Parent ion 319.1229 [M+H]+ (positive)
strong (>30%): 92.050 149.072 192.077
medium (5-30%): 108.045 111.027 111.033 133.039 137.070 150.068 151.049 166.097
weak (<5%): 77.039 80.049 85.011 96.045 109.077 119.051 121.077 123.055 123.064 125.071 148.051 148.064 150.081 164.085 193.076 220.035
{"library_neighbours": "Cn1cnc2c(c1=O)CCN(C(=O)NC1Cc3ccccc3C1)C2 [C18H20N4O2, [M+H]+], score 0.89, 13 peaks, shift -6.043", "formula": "C15H18N4O2S", "smiles": "Cn1cnc2c(c1=O)CCN(C(=O)NCCc1ccsc1)C2", "instrument": "Bruker timsTOF Pro 2", "collision_energy": "40 eV", "ccs": "173.9"}
